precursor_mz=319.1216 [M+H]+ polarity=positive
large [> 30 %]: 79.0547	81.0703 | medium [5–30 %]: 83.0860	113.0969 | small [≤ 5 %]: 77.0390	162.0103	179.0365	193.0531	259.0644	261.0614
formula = C17H19ClN2O2
fragments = 259.0644 C14H12ClN2O+; 113.0969 C7H13O+; 83.0860 C6H11+; 81.0703 C6H9+; 79.0547 C6H7+
diagnostic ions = 77.0390 = phenyl
smiles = COCCC1(C(=O)Nc2ccc3cccc(Cl)c3n2)CCC1
instrument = Bruker timsTOF Pro 2
collision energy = 40 eV
ccs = 172.0
